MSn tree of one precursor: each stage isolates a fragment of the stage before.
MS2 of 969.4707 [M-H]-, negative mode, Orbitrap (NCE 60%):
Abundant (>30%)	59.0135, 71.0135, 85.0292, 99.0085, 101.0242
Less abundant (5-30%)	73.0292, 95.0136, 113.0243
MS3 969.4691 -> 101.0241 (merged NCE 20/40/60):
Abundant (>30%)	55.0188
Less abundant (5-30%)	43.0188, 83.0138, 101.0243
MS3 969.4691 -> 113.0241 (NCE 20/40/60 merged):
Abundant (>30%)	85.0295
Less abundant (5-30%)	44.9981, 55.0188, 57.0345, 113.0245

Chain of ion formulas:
C48H73O20- -(C44H68O17)-> C4H5O3-
C48H73O20- -(C43H68O17)-> C5H5O3-
Question: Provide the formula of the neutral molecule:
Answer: C48H74O20
Question: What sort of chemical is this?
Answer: Prenol lipids / Terpene glycosides
Question: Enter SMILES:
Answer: CC1(C)CC2C3=CCC4C5(C)CCC(OC6OC(C(=O)O)C(O)C(O)C6OC6OC(CO)C(O)C(O)C6O)C(C)(C)C5CCC4(C)C3(C)C=CC2(C(=O)O)CC1OC1OC(CO)C(O)C(O)C1O
